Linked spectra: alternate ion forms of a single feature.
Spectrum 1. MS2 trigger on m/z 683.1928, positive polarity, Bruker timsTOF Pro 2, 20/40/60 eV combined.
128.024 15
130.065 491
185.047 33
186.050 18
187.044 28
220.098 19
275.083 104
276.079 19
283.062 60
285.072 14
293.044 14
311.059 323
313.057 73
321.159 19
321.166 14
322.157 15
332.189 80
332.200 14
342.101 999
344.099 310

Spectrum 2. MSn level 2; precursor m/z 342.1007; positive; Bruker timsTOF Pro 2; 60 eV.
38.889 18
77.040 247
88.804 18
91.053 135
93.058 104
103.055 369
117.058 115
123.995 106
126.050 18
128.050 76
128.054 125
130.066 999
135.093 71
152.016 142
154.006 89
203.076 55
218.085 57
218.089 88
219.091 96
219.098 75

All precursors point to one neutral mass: 341.0928 from 683.1928 as [2M+H]+; 341.0934 from 342.1007 as [M+H]+.
What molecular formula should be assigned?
C18H16ClN3O2
Annotate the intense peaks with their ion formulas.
from the [2M+H]+ precursor, 342.101 C18H17ClN3O2+; 311.059 C17H12ClN2O2+; 185.047 C8H10ClN2O+; 130.065 C9H8N+
2D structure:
CNC(=O)c1ccc(Cl)c(NC(=O)Cc2c[nH]c3ccccc23)c1
What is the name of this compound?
4-chloro-3-[2-(1H-indol-3-yl)acetamido]-N-methylbenzamide
